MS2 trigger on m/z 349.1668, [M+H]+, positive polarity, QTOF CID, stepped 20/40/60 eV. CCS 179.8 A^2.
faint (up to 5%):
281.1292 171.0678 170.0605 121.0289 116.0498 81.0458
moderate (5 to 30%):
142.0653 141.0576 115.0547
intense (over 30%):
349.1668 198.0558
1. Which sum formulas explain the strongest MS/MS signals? 198.0558 C12H8NO2+, 142.0653 C10H8N+, 141.0576 C10H7N+
2. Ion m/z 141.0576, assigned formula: C10H7N+
3. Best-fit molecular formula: C20H20N4O2
4. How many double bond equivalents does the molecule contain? 13
5. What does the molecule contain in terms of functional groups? amide; benzene ring; pyridine; piperidine; pyrazole
6. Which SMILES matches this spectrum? c1cc(C(=O)N2CCCCC2c2cn[nH]c2)ccc1Oc1cccnc1
